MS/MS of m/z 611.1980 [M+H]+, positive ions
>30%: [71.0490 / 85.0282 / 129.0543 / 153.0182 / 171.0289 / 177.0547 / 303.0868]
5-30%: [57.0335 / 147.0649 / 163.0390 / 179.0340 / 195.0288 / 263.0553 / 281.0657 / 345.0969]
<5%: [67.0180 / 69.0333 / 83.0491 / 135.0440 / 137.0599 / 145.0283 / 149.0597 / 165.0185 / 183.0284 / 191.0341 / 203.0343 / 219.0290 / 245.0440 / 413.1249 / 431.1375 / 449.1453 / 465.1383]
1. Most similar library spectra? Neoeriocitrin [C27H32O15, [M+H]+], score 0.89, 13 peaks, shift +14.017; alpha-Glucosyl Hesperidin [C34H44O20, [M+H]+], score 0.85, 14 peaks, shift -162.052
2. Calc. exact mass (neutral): 610.1898
3. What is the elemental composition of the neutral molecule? C28H34O15
4. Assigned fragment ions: 303.0868 C16H15O6+, 177.0547 C10H9O3+, 153.0182 C7H5O4+
5. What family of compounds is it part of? Flavonoids / Flavonoid glycosides
6. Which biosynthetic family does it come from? Shikimates and Phenylpropanoids / Flavonoids / Flavanones
7. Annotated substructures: ketone; phenol; alcohol; methoxy; glycoside; benzene ring
8. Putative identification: hesperidin
9. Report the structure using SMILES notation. c12cc(OC3OC(COC4OC(C)C(O)C(O)C4O)C(O)C(O)C3O)cc(O)c1C(=O)CC(c1ccc(OC)c(O)c1)O2
10. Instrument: Orbitrap ID-X
11. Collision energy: stepped or merged NCE 15/20/60
